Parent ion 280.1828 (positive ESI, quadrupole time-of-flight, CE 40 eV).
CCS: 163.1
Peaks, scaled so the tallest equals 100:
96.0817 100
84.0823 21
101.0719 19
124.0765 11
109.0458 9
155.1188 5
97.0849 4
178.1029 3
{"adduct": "[M+H]+", "formula": "C15H22FN3O", "smiles": "CNC(=O)CN1CCC(NCc2ccccc2F)CC1"}
